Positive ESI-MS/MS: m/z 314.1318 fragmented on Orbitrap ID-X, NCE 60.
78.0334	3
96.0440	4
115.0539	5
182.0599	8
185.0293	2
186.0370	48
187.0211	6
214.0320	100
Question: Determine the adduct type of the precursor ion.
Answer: [M+H]+
Question: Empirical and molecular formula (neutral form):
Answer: C17H19N3OS
Question: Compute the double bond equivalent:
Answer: 10
Question: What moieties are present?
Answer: amide; tertiary amine; benzene ring; pyridine; piperazine
Question: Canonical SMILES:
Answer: CN1CCN(C(=O)c2cccnc2Sc2ccccc2)CC1
